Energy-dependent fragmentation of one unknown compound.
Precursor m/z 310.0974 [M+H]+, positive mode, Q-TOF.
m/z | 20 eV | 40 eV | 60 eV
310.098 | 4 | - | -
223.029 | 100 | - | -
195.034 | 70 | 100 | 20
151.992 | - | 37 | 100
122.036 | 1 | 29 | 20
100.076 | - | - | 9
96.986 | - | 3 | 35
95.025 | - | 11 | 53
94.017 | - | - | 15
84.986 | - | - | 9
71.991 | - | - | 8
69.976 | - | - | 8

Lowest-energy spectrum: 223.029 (C8H7N4O2S+) on top. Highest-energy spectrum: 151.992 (C5H2N3OS+) on top.
1. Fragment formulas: 223.029 C8H7N4O2S+, 195.034 C7H7N4OS+, 151.992 C5H2N3OS+, 96.986 C3HN2S+
2. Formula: C12H15N5O3S
3. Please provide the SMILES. CN(CC(=O)N1CCOCC1)c1nnc(-c2ccon2)s1
